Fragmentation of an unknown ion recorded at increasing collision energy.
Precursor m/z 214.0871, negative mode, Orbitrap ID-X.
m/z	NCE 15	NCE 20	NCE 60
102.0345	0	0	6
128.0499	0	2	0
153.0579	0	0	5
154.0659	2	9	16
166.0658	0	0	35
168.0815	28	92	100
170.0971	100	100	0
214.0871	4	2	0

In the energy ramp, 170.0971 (C12H12N-) starts as the base peak and 168.0815 (C12H10N-) ends as it.
{"adduct": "[M-H]-", "fragments": "170.0971 C12H12N-; 168.0815 C12H10N-; 166.0658 C12H8N-; 154.0659 C11H8N-", "formula": "C13H13NO2", "smiles": "N#Cc1cccc(C2(C(=O)O)CC2(C)C)c1"}
